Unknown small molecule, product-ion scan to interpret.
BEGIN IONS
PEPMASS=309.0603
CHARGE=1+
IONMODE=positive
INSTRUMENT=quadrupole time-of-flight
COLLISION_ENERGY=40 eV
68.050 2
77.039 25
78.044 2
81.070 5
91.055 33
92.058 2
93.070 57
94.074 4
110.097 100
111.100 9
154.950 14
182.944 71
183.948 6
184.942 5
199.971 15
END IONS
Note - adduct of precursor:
[M+H]+
Give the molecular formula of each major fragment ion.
199.971 C7H7BrNO+, 182.944 C7H4BrO+, 154.950 C6H4Br+, 110.097 C7H12N+, 93.070 C7H9+, 91.055 C7H7+, 81.070 C6H9+, 77.039 C6H5+
Formula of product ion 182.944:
C7H4BrO+
Anyone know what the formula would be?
C14H17BrN2O
Total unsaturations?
7
Please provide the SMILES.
C1NC2CCC1CC2NC(=O)c1ccccc1Br
Compound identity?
N-{2-azabicyclo[2.2.2]octan-6-yl}-2-bromobenzamide
